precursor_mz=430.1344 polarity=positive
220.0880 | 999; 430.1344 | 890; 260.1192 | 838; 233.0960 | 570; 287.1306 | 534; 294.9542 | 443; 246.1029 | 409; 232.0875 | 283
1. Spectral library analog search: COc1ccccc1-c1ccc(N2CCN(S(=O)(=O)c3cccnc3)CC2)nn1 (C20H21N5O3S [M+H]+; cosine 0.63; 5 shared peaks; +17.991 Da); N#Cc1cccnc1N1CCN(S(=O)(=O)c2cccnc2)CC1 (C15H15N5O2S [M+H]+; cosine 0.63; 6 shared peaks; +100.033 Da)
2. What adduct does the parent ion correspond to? [M+H]+
3. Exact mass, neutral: 429.1271
4. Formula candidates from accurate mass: C20H20FN5O3S (+0.1 ppm), C11H24Cl2F3N7O3 (+0.3 ppm), C12H21F6N5O3S (+0.5 ppm), C15H23F4N5OS2 (-2.1 ppm); 99 CHNOPSFCl formulas within 5 ppm
5. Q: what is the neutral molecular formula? C20H20FN5O3S
6. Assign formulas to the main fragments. 287.1306 C15H16FN4O+; 260.1192 C14H15FN3O+; 220.0880 C11H11FN3O+
7. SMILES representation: COc1ccc(-c2ncnc(N3CCN(S(=O)(=O)c4cccnc4)CC3)c2F)cc1
8. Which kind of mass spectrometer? Orbitrap ID-X
9. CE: 45% (normalized)
